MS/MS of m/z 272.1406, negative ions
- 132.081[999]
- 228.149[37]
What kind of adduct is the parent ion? [M-H]-
Which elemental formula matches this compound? C15H19N3O2
What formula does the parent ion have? C15H18N3O2-
functional_groups: carboxylic acid; tertiary amine; benzene ring; pyrazole
What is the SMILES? C(=O)(O)C(c1ccccc1C)N(C)Cc1cnn(C)c1
Which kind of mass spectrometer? Orbitrap ID-X
Which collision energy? 15% (normalized)
